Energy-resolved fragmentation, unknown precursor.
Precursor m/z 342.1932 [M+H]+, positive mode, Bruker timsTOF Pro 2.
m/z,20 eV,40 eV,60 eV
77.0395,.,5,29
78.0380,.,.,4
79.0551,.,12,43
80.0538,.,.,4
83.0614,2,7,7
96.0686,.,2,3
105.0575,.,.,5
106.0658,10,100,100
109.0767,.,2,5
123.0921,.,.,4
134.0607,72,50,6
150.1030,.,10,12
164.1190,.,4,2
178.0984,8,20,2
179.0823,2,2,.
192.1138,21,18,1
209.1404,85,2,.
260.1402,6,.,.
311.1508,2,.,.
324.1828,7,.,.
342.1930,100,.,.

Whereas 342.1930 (C18H24N5O2+) is the most intense fragment under gentle conditions, 106.0658 (C7H8N+) prevails under harsh ones.
What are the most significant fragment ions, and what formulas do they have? 209.1404 C10H17N4O+; 192.1138 C10H14N3O+; 178.0984 C9H12N3O+; 150.1030 C8H12N3+; 134.0607 C8H8NO+; 106.0658 C7H8N+; 77.0395 C6H5+. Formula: C18H23N5O2. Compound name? 2-cyclopropyl-N-[(2R,3R)-1-methyl-2-(1-methyl-1H-imidazol-2-yl)-6-oxopiperidin-3-yl]-1H-pyrrole-3-carboxamide. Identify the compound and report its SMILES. CN1C(=O)CCC(NC(=O)c2cc[nH]c2C2CC2)C1c1nccn1C.
